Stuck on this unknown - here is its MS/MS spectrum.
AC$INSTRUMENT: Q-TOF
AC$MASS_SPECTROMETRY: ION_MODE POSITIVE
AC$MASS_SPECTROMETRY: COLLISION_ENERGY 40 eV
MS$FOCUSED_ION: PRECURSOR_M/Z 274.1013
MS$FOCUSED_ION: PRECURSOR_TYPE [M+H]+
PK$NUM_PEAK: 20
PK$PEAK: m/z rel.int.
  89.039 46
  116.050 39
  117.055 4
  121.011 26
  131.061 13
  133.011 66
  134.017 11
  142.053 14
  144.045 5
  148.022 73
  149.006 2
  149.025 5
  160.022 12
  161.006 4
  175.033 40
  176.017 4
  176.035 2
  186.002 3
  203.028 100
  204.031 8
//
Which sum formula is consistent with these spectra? C14H15N3OS. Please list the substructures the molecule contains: amide; aniline nitrogen; benzene ring; thiazole. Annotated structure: Nc1nc(C(=O)NCC2CC2)c(-c2ccccc2)s1.
